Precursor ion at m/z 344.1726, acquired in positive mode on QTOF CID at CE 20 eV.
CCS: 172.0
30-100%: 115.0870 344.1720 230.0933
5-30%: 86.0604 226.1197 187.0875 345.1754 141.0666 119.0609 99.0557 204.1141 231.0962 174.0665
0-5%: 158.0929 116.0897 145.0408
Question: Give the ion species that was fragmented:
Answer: [M+H]+
Question: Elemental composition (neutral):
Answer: C17H21N5O3
Question: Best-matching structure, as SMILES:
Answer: CC(CNC(=O)N1CCNC(=O)CC1)c1nc(-c2ccccc2)no1
